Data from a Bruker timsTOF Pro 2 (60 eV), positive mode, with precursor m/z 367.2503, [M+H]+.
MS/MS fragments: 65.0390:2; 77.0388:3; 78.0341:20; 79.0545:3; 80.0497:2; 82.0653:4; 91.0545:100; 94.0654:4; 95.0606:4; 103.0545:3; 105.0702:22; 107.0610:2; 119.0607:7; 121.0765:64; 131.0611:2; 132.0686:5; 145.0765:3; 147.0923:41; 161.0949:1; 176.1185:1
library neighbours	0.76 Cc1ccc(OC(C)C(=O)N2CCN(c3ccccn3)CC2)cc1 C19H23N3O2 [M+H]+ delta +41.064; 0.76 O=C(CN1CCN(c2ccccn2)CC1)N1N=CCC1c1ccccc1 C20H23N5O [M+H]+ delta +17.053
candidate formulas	C22H30N4O (+2.9 ppm), C17H36FN2O3P (-4.7 ppm), C18H36ClFN2O2 (-5.2 ppm), C19H34N4OS (-6.3 ppm), C19H36F2O2S (+7.1 ppm); 26 CHNOPSFCl formulas within 10 ppm
formula	C22H30N4O
fragments	147.0923 C9H11N2+; 121.0765 C7H9N2+; 91.0545 C7H7+
rdbe	10
groups	amide; tertiary amine; benzene ring; pyridine; piperazine
name	N-(3-methyl-1-phenylbutyl)-2-[4-(pyridin-2-yl)piperazin-1-yl]acetamide
smiles	CC(C)CC(NC(=O)CN1CCN(c2ccccn2)CC1)c1ccccc1
